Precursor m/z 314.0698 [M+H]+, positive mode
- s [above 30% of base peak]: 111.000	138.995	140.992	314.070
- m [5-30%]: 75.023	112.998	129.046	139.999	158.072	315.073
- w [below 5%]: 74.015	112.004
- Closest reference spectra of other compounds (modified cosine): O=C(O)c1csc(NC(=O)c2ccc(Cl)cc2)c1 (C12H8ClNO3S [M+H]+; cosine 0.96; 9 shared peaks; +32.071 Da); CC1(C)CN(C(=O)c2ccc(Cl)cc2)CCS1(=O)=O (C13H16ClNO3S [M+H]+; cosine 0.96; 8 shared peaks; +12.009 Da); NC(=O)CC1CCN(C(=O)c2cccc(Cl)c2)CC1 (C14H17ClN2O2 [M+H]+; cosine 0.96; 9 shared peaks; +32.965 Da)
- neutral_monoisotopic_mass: 313.0618
- Formula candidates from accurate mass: C9H12ClN9S (+0.1 ppm), C16H12ClN3O2 (+2.3 ppm), C22H7N3 (-4.7 ppm), C14H16FNO2S2 (+6.0 ppm), C9H9ClFN9O (+7.2 ppm); 63 CHNOPSFCl formulas within 10 ppm
- Elemental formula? C16H12ClN3O2
- Which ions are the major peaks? 158.072 C9H8N3+, 138.995 C7H4ClO+, 111.000 C6H4Cl+, 75.023 C6H3+
- Predicted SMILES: Nc1nc(COC(=O)c2ccccc2Cl)nc2ccccc12
- MS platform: Bruker timsTOF Pro 2
- Which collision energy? 20/40/60 eV combined
- Collision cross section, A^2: 167.8
